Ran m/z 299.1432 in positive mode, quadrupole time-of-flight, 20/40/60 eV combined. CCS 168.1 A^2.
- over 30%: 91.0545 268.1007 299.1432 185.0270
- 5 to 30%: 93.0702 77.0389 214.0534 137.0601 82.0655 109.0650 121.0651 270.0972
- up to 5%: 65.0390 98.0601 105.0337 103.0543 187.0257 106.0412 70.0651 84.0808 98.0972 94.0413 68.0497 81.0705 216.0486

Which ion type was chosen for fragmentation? [M+H]+. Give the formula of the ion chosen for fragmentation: C14H23N2O3S+. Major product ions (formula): 268.1007 C13H18NO3S+, 185.0270 C8H9O3S+, 91.0545 C7H7+. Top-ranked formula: C14H22N2O3S. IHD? 5. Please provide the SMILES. CNC1CCCN(S(=O)(=O)c2cc(C)ccc2OC)C1.
